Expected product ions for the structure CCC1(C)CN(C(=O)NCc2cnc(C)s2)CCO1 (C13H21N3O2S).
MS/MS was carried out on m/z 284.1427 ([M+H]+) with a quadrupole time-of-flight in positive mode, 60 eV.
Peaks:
{[70.0288, 43] <C3H4NO+>; [70.9955, 127]; [72.0032, 75]; [86.0061, 66] <C3H4NS+>; [98.0065, 30] <C4H4NS+>; [100.0222, 138] <C4H6NS+>; [112.0223, 203] <C5H6NS+>; [113.0301, 1000] <C5H7NS+>; [155.0283, 544] <C6H7N2OS+>}
CCS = 171.1
